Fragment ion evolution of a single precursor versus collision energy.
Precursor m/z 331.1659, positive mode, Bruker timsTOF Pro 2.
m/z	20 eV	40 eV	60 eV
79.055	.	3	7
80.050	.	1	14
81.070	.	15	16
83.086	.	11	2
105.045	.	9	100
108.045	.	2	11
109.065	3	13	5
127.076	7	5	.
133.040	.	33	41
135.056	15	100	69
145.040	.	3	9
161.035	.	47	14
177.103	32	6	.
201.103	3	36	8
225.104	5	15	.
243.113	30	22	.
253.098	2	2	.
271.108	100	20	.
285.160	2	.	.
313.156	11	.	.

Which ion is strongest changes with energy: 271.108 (C15H15N2O3+) at the low end, 105.045 (C6H5N2+) at the high end.
1. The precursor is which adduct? [M+H]+
2. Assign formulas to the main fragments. 313.156 C18H21N2O3+; 271.108 C15H15N2O3+; 243.113 C14H15N2O2+; 225.104 C14H13N2O+; 201.103 C12H13N2O+; 177.103 C10H13N2O+; 161.035 C8H5N2O2+; 135.056 C7H7N2O+
3. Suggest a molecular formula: C18H22N2O4
4. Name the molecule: 1-({[5-cyano-2-(propan-2-yloxy)phenyl]carbamoyl}methyl)cyclopentane-1-carboxylic acid
5. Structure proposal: CC(C)Oc1ccc(C#N)cc1NC(=O)CC1(C(=O)O)CCCC1
